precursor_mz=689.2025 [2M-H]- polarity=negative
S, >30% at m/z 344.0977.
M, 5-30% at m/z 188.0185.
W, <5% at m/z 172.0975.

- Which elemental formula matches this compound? C15H20FNO5S
- Main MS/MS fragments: 344.0977 C15H19FNO5S-; 188.0185 C7H7FNO2S-
- DBE: 6
- Structure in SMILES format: O=C(O)C(CNS(=O)(=O)Cc1cccc(F)c1)C1CCOCC1
- Instrument: Bruker timsTOF Pro 2
- CE: 40 eV
- CCS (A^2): 246.6
